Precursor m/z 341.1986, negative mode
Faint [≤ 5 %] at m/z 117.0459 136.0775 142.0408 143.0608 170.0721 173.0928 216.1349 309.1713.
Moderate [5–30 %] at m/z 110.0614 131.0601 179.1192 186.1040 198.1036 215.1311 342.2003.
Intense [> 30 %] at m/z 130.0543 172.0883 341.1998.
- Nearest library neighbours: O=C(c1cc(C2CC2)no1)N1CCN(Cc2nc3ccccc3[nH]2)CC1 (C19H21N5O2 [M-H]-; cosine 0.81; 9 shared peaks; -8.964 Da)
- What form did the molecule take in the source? [M-H]-
- Mass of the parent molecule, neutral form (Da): 342.2056
- Which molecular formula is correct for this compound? C19H26N4O2
- Formula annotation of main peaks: 215.1311 C12H15N4-; 172.0883 C10H10N3-; 130.0543 C8H6N2-
- Any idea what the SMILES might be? C1CN(C(=O)C2(CCOC)CC2)CCN1Cc1nc2ccccc2[nH]1
- MS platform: Bruker timsTOF Pro 2
- CE: 40 eV
- CCS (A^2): 184.4
